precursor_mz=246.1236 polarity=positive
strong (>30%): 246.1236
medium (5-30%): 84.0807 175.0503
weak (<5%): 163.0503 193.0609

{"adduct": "[M+H]+", "formula": "C13H15N3O2", "precursor_ion": "C13H16N3O2+", "rdbe": "8", "smiles": "c1c(CN2CCCC2)nc2c(C(=O)O)cccn12", "instrument": "Orbitrap ID-X", "collision_energy": "20% (normalized)"}
